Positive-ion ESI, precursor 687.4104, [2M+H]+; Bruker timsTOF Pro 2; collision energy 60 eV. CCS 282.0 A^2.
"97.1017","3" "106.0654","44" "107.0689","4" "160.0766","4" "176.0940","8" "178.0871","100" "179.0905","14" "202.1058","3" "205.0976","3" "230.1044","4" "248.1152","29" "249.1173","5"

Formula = C18H25N5O2
Fragments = 248.1152 C11H14N5O2+, 230.1044 C11H12N5O+, 178.0871 C10H12NO2+, 176.0940 C8H10N5+, 106.0654 C7H8N+
Smiles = CC(OC1CCCCCC1)C(=O)Nc1ccc(Cc2nnn[nH]2)cc1
